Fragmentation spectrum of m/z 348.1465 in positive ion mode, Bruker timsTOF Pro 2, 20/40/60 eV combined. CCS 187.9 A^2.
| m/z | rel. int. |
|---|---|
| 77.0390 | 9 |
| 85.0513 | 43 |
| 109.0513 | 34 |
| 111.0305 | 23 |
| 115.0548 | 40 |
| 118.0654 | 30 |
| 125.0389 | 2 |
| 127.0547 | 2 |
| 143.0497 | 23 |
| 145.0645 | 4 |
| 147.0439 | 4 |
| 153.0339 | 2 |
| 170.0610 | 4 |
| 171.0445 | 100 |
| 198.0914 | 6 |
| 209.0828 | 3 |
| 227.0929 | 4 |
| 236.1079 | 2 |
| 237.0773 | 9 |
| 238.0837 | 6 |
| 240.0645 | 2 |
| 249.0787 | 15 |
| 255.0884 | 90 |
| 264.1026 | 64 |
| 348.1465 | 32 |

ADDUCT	[M+H]+
FORMULA	C19H17N5O2
SMILES	CC1=C(C(=O)Nc2ccccc2)C(c2cccc(O)c2)n2ncnc2N1
